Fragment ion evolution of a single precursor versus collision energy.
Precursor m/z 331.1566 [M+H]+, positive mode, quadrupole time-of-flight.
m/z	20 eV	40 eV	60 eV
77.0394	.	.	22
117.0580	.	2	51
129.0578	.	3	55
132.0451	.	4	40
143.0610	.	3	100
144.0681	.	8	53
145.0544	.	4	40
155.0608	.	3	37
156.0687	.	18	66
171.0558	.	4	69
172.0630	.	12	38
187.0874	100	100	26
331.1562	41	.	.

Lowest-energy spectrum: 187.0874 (C11H11N2O+) on top. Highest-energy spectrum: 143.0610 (C9H7N2+) on top.
What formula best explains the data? C20H18N4O. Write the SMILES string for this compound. COc1ccc(-n2ccc(CNc3ccc4ccccc4n3)n2)cc1.
